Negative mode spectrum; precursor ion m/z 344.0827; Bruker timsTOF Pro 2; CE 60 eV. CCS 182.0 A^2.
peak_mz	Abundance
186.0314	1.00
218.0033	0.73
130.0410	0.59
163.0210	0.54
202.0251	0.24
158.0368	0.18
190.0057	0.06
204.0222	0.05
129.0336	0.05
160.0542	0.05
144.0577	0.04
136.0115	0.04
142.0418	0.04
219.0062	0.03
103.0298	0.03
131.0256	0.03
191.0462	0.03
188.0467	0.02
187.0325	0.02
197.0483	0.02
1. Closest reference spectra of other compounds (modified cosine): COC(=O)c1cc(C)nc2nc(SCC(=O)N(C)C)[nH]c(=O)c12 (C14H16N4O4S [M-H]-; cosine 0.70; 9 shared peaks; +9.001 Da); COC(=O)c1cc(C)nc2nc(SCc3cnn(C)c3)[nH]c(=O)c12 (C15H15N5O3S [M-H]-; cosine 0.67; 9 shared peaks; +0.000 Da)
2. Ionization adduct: [M-H]-
3. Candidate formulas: C15H15N5O3S (+1.2 ppm), C13H20N3O4PS (-3.6 ppm), C14H20ClN3O3S (-4.1 ppm), C21H16NO2P (-5.5 ppm); 87 CHNOPSFCl formulas within 10 ppm
4. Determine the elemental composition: C15H15N5O3S
5. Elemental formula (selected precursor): C15H14N5O3S-
6. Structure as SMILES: COC(=O)c1cc(C)nc2nc(SCCc3cn[nH]c3)[nH]c(=O)c12
